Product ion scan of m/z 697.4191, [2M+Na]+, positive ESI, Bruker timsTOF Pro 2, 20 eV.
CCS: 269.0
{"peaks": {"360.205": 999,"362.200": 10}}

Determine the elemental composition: C21H27N3O
